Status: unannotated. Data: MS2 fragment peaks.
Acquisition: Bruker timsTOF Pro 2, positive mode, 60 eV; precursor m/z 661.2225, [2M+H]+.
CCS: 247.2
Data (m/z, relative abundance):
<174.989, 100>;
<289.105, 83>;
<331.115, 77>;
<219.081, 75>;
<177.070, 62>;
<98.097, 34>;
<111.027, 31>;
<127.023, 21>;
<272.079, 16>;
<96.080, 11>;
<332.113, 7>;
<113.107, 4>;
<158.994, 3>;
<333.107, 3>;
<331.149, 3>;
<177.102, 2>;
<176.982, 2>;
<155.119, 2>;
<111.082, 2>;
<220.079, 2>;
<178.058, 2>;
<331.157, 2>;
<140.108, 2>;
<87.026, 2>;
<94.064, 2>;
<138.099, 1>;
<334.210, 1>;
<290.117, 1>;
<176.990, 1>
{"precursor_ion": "C28H45N4O6S4+", "fragments": "331.115 C14H23N2O3S2+; 272.079 C12H18NO2S2+; 174.989 C6H7O2S2+; 158.994 C6H7OS2+; 113.107 C6H13N2+; 111.027 C6H7S+; 98.097 C6H12N+; 96.080 C6H10N+", "formula": "C14H22N2O3S2", "smiles": "CC(=O)N1CCC(CNS(=O)(=O)c2cc(C)c(C)s2)CC1"}
